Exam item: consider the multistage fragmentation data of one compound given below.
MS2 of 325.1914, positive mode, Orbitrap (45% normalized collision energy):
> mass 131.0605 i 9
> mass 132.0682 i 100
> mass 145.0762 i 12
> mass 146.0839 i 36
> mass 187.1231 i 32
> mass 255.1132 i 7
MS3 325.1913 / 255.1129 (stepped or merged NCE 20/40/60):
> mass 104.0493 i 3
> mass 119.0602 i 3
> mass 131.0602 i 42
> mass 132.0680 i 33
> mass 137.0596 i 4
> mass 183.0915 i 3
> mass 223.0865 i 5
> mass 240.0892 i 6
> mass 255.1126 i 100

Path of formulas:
C20H25N2O2+, minus C5H10 gives C15H15N2O2+
adduct	[M+H]+
formula	C20H24N2O2
smiles	c1cc(OC)ccc1OCc1nc2ccccc2n1CC(C)CC
name	2-[(4-methoxyphenoxy)methyl]-1-(2-methylbutyl)-1H-benzimidazole
